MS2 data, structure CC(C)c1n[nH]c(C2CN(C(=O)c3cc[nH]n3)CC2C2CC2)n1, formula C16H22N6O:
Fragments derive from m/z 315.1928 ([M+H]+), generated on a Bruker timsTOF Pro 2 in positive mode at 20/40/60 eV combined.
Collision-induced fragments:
**> 30 %** 95.0245 [C4H3N2O+], 221.1768 [C12H21N4+], 315.1934 [C16H23N6O+]
**5–30 %** 112.0877 [C5H10N3+], 150.1035 [C8H12N3+], 192.1502 [C11H18N3+], 204.1503 [C12H18N3+]
**≤ 5 %** 110.0972 [C7H12N+], 138.1034 [C7H12N3+], 162.1035 [C9H12N3+], 176.1188 [C10H14N3+]
